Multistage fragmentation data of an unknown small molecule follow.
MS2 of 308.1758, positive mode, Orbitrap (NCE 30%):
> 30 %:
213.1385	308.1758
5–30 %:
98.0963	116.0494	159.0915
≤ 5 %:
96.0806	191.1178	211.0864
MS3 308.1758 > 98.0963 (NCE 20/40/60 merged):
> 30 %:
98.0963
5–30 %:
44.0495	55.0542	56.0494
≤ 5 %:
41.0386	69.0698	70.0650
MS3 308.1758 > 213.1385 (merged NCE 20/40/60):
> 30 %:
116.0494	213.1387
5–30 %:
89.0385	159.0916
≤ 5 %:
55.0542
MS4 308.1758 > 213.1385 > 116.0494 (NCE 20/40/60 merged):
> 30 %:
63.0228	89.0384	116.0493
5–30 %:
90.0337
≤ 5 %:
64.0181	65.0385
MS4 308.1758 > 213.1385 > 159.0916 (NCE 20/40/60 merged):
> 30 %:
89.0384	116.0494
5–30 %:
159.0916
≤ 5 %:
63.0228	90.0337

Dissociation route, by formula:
C19H22N3O+ -(C13H10N2O)-> C6H12N+
C19H22N3O+ -(C5H5NO)-> C14H17N2+ -(C6H11N)-> C8H6N+
C19H22N3O+ -(C5H5NO)-> C14H17N2+ -(C4H6)-> C10H11N2+
ADDUCT	[M+H]+
FORMULA	C19H21N3O
SMILES	c1cc(C#N)ccc1CN1CCCC(COc2ccncc2)C1
